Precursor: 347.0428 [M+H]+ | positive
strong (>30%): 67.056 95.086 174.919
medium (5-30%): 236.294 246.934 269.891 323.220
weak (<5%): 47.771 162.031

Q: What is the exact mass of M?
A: 346.0351
Q: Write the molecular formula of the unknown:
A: C13H19BrN2O2S
Q: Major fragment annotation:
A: 95.086 C7H11+, 67.056 C5H7+
Q: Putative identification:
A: 3-[(5-bromothiophen-2-yl)methyl]-1-(2,2-dimethyloxan-4-yl)urea
Q: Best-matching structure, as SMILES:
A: CC1(C)CC(NC(=O)NCc2ccc(Br)s2)CCO1
Q: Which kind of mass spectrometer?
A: Bruker timsTOF Pro 2
Q: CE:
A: 40 eV
Q: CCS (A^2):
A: 236.1
